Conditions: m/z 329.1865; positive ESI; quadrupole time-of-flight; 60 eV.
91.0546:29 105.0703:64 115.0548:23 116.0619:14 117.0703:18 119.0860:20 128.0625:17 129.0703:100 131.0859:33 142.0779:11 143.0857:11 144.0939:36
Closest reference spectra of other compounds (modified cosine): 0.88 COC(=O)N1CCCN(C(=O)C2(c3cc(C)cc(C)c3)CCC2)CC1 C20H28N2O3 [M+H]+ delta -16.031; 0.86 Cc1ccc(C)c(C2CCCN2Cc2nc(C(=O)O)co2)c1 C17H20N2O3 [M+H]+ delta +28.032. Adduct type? [M+H]+. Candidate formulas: C19H24N2O3 (+1.6 ppm), C17H29O4P (-3.4 ppm), C15H30ClFO4 (-7.4 ppm); 37 CHNOPSFCl formulas within 10 ppm. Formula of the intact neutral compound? C19H24N2O3. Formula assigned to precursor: C19H25N2O3+. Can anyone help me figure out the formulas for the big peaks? 144.0939 C11H12+, 131.0859 C10H11+, 129.0703 C10H9+, 119.0860 C9H11+, 117.0703 C9H9+, 115.0548 C9H7+, 105.0703 C8H9+, 91.0546 C7H7+. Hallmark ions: 91.0546 = benzyl/tropylium. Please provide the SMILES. Cc1ccc2c(c1)CN(C(=O)COCc1cc(C)on1)C(C)(C)C2. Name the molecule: 2-[(5-methyl-1,2-oxazol-3-yl)methoxy]-1-(3,3,7-trimethyl-1,2,3,4-tetrahydroisoquinolin-2-yl)ethan-1-one.
